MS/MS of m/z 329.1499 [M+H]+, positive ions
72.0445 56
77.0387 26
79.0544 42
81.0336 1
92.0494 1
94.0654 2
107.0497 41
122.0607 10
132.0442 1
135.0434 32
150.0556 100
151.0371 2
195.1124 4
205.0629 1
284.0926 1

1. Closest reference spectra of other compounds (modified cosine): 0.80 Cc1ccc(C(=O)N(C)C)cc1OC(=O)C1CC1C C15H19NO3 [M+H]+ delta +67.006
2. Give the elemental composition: C18H20N2O4
3. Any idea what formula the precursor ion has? C18H21N2O4+
4. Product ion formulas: 150.0556 C8H8NO2+; 135.0434 C8H7O2+; 107.0497 C7H7O+; 79.0544 C6H7+; 72.0445 C3H6NO+
5. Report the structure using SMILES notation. COc1cc(C(=O)N(C)C)ccc1NC(=O)C1CC1c1ccco1
6. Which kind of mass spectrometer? Bruker timsTOF Pro 2
7. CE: 40 eV
8. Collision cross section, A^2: 189.9
